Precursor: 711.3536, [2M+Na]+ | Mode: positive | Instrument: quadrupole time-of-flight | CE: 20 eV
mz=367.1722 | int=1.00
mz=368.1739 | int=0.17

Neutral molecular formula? C16H23F3N4O
Peak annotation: 367.1722 C16H23F3N4NaO+
